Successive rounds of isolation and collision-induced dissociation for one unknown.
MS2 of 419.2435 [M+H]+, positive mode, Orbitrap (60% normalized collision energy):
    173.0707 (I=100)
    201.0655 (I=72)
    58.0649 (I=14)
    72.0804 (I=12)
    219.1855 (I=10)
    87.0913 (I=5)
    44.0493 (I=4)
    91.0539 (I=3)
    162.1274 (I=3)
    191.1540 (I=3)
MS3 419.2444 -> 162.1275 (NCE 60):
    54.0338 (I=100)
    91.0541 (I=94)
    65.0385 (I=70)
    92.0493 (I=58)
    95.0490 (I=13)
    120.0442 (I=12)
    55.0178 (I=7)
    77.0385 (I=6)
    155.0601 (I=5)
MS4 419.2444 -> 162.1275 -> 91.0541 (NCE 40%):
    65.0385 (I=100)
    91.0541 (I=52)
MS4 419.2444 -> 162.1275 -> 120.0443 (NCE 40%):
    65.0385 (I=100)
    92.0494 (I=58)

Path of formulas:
C25H31N4O2+ -(C14H15N3O2)-> C11H16N+ -(C4H9N)-> C7H7+
Candidate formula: C25H30N4O2. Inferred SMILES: O=C(CCc1nc2ccccc2c(=O)[nH]1)N1CCCN(CCCc2ccccc2)CC1.
